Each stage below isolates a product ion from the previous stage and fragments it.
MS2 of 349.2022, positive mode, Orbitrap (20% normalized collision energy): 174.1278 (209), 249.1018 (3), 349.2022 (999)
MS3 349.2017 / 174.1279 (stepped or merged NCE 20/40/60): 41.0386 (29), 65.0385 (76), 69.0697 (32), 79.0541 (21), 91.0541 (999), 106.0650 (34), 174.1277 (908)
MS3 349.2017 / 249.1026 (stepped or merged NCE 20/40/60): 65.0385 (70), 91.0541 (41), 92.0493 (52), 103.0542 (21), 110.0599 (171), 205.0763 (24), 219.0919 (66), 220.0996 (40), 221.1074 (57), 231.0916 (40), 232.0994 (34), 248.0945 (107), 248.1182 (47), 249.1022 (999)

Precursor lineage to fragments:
C21H25N4O+, minus C9H9N3O gives C12H16N+
1. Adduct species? [M+H]+
2. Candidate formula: C21H24N4O
3. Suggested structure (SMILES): Cc1ccn2cc(C(=O)NC3CCN(Cc4ccccc4)CC3)nc2c1
